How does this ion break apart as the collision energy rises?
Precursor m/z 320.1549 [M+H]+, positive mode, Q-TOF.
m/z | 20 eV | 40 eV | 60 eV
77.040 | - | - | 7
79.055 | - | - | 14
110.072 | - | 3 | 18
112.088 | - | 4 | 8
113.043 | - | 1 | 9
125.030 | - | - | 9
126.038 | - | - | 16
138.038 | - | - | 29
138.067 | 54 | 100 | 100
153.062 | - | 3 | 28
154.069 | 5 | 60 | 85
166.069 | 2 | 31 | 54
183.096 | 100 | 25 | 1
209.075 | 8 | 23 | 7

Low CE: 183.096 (C9H15N2S+) most intense. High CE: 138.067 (C6H8N3O+) most intense.
Label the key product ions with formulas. 209.075 C10H13N2OS+; 183.096 C9H15N2S+; 166.069 C9H12NS+; 154.069 C8H12NS+; 153.062 C8H11NS+; 138.067 C6H8N3O+; 138.038 C7H8NS+; 126.038 C6H8NS+
Candidate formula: C15H21N5OS
Molecular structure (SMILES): Cc1cc(NC(=O)NCCc2nc3c(s2)CCCC3)n(C)n1
